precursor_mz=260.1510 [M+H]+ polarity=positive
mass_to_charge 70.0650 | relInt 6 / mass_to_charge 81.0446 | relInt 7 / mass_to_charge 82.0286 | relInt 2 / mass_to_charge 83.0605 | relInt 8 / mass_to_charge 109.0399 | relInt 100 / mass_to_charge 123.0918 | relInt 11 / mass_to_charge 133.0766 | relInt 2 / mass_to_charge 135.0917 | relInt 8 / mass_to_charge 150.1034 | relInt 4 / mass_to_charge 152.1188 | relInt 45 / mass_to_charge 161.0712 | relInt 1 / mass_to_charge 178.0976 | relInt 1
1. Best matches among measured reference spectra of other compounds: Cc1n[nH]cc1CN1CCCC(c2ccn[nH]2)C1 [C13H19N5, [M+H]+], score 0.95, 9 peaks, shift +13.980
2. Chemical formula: C13H17N5O
3. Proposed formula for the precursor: C13H18N5O+
4. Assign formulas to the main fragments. 152.1188 C8H14N3+, 135.0917 C8H11N2+, 123.0918 C7H11N2+, 109.0399 C5H5N2O+, 83.0605 C4H7N2+
5. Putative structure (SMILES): c1(C2CCCN(C(=O)c3cn[nH]c3C)C2)ccn[nH]1
6. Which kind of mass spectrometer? Bruker timsTOF Pro 2
7. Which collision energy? 40 eV
8. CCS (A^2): 156.8
